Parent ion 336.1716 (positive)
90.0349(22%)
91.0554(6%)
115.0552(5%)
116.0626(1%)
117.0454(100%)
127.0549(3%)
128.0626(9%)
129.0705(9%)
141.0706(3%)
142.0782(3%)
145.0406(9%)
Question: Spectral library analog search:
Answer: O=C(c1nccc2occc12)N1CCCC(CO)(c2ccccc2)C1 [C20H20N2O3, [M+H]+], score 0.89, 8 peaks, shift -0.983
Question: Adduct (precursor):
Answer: [M+H]+
Question: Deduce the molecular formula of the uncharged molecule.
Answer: C20H21N3O2
Question: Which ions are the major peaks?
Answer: 145.0406 C8H5N2O+; 128.0626 C10H8+; 117.0454 C7H5N2+
Question: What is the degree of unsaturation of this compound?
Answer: 12
Question: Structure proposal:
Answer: O=C(NCC1(CO)CC(c2ccccc2)C1)c1cc2cccn2cn1
Question: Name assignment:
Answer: N-{[1-(hydroxymethyl)-3-phenylcyclobutyl]methyl}pyrrolo[1,2-c]pyrimidine-3-carboxamide
Question: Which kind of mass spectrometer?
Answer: Bruker timsTOF Pro 2
Question: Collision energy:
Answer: 60 eV
Question: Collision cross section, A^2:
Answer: 185.8
